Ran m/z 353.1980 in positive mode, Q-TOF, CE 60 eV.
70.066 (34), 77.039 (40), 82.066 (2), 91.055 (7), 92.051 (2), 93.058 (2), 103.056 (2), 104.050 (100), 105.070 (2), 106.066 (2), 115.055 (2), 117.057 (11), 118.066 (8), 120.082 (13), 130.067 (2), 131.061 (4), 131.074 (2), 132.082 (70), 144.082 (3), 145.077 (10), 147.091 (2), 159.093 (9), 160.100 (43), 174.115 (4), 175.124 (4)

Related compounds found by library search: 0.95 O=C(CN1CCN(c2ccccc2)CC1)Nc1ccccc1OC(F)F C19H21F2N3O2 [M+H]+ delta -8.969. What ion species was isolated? [M+H]+. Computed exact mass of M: 352.1899. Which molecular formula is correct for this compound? C20H24N4O2. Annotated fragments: 160.100 C10H12N2+, 145.077 C9H9N2+, 132.082 C9H10N+, 120.082 C8H10N+, 117.057 C8H7N+, 104.050 C7H6N+, 77.039 C6H5+, 70.066 C4H8N+. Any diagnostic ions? 77.039 = phenyl. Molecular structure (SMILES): CNC(=O)c1cccc(NC(=O)CN2CCN(c3ccccc3)CC2)c1. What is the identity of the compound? N-methyl-3-[2-(4-phenylpiperazin-1-yl)acetamido]benzamide.
